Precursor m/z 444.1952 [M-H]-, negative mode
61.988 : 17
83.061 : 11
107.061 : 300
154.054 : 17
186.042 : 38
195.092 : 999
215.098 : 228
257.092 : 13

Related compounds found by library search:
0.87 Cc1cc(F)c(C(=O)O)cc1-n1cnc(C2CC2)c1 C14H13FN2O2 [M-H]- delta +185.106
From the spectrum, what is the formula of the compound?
C24H24FN7O
Main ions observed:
215.098 C13H12FN2-, 195.092 C13H11N2-, 107.061 C6H7N2-
Structure, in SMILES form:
Cc1cc(F)c(C(=O)Nc2cccc(-c3nncn3C(C)C)n2)cc1-n1cnc(C2CC2)c1
Name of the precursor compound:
Selonsertib
MS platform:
Orbitrap ID-X
CE:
NCE 60%
